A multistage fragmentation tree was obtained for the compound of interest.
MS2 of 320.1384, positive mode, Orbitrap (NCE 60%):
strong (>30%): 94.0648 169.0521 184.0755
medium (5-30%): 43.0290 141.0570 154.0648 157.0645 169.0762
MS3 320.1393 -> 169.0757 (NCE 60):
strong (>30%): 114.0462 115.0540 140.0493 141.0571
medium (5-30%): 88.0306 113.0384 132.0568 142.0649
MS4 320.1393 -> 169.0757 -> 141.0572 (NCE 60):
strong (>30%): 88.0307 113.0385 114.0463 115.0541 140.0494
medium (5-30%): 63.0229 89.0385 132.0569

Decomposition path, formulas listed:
C19H18N3O2+ -(C8H9NO2)-> C11H9N2+ -(CH2N)-> C10H7N+
1. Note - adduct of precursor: [M+H]+
2. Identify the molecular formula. C19H17N3O2
3. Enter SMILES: COc1ccc2ccccc2c1C=NNC(=O)Nc1ccccc1
